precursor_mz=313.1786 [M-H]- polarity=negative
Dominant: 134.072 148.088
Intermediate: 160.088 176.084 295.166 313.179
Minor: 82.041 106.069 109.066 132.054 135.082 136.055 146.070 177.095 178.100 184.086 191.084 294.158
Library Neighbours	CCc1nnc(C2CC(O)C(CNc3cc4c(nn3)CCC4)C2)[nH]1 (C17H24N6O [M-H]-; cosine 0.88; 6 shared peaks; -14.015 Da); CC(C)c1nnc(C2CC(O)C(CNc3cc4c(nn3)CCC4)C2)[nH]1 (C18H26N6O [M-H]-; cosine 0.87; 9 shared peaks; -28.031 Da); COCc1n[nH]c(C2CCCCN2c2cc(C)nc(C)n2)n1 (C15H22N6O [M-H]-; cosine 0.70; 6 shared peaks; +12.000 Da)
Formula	C16H22N6O
Precursor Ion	C16H21N6O-
Rdbe	9
Groups	alcohol
Smiles	Cc1nnc(C2CC(O)C(CNc3cc4c(nn3)CCC4)C2)[nH]1
Instrument	Bruker timsTOF Pro 2
Collision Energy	40 eV
Ccs	191.0
